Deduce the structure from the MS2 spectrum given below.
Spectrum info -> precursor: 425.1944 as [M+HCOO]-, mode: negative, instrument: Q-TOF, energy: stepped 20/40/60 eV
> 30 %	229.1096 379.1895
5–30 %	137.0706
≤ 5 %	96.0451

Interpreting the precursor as [M+HCOO]- gives M = 425.1944 - 44.9982, i.e. 380.1962 Da.
Within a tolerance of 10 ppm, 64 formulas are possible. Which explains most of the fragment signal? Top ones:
C20H24N6O2 +0.3 ppm, 100%
C16H29FN2O7 +0.8 ppm, 100%
C15H25ClN10 +2.6 ppm, 100%
C19H28N2O6 +3.8 ppm, 100%
The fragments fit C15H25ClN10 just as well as C20H24N6O2, but the true formula is C20H24N6O2 (+0.3 ppm, RDBE 12).
Explaining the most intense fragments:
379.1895 C20H23N6O2-, loss of formic acid from the adduct (CH2O2)
229.1096 C12H13N4O-, loss of C9H12N2O3
137.0706 C7H9N2O-, loss of C14H16N4O3
Pieces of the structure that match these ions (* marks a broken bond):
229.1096 *N(*)C(=O)NCc1ccccc1Cn1cccn1
So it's Cc1noc(C2CCCN(C(=O)NCc3ccccc3Cn3cccn3)C2)n1, which fits C20H24N6O2.
